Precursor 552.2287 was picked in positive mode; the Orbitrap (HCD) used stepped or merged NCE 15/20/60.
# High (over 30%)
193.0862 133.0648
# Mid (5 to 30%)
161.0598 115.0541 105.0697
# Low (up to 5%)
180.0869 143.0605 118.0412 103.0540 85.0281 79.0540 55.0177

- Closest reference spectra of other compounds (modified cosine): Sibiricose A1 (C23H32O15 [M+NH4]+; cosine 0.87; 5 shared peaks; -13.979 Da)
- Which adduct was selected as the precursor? [M+NH4]+
- What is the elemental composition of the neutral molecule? C23H34O14
- Assign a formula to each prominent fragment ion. 193.0862 C11H13O3+; 161.0598 C10H9O2+; 133.0648 C9H9O+; 115.0541 C9H7+; 85.0281 C4H5O2+
- Which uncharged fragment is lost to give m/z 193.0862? C12H25NO11
- Structure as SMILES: COc1cc(C=CCOC2OC(CO)C(O)C(O)C2O)cc(OC)c1OC1OC(CO)C(O)C(O)C1O
- Putative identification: Isosyringinoside
